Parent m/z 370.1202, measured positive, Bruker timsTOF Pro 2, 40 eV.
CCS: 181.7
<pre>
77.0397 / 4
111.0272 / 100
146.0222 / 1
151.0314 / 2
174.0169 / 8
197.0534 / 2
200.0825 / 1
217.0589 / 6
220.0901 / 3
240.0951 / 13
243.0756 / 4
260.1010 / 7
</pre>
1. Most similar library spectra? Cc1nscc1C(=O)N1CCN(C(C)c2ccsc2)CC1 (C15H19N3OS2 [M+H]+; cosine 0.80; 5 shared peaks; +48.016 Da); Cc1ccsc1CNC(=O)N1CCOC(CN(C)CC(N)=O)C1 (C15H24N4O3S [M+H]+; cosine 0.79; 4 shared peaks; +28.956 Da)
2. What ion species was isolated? [M+H]+
3. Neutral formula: C17H18F3N3OS
4. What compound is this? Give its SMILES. CC(c1ccsc1)N1CCN(C(=O)c2ccncc2C(F)(F)F)CC1
